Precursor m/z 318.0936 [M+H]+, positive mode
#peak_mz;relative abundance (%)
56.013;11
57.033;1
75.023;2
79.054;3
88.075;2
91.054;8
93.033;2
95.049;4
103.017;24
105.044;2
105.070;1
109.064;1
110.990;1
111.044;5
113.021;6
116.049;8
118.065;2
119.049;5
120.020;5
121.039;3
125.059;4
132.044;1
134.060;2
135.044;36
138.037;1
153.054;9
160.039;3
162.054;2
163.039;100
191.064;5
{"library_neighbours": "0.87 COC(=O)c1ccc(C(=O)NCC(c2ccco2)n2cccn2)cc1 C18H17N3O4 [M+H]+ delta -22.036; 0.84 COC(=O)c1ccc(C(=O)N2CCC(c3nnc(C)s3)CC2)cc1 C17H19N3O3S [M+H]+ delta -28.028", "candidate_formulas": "C15H15F4NS (+0.6 ppm), C14H14F3NO4 (-3.7 ppm), C10H10F3N7O2 (+4.8 ppm); 31 CHNOPSFCl formulas within 5 ppm", "formula": "C14H14F3NO4", "precursor_ion": "C14H15F3NO4+", "fragments": "163.039 C9H7O3+; 135.044 C8H7O2+; 120.020 C7H4O2+; 116.049 C8H6N+; 113.021 C3H4F3O+; 103.017 C7H3O+; 91.054 C7H7+; 56.013 C2H2NO+", "rdbe": "7", "name": "methyl 4-[3-(2,2,2-trifluoroethoxy)azetidine-1-carbonyl]benzoate", "smiles": "COC(=O)c1ccc(C(=O)N2CC(OCC(F)(F)F)C2)cc1", "instrument": "Orbitrap ID-X", "collision_energy": "60% (normalized)"}
